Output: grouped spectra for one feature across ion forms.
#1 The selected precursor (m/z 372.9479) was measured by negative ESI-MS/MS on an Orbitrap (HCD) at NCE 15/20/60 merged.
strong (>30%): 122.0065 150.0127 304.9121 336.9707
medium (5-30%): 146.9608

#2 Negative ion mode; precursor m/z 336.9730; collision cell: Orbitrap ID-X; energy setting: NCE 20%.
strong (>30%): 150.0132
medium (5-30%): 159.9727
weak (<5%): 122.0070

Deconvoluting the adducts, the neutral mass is 337.9785 from 372.9479 as [M+Cl]-, 337.9803 from 336.9730 as [M-H]-.
Formula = C13H8Cl2N4OS
Fragments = from the [M+Cl]- precursor, 336.9707 C13H7Cl2N4OS-; 150.0127 C6H4N3S-
Smiles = c1c(NC(=O)Nc2ccc(Cl)c(Cl)c2)ccc2nnsc12
Name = BTdCPU
